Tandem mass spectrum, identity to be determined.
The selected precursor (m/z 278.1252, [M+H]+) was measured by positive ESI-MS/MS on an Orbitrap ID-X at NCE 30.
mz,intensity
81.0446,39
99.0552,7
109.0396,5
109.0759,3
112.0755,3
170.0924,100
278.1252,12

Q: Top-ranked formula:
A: C12H15N5O3
Q: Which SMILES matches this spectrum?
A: C1CC(c2n[nH]c(=O)o2)CCN1C(=O)Cc1ccn[nH]1
